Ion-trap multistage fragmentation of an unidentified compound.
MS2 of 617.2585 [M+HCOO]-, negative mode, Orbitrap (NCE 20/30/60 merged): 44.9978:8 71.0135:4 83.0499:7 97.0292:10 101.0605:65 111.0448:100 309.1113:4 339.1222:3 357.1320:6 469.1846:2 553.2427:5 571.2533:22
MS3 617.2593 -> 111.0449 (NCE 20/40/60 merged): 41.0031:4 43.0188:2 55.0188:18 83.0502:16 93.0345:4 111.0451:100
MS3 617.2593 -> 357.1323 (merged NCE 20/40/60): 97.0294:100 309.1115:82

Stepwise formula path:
C32H41O12- -(C26H34O10)-> C6H7O2-
C32H41O12- -(C12H20O6)-> C20H21O6-
FORMULA	C31H40O10
SMILES	CCC(C)C(=O)OC1CC(O)C23C4OCC5(C(O)CC2C1(C)C(O)O4)C3C(=O)CC1(C)C(c2ccoc2)CC2OC215
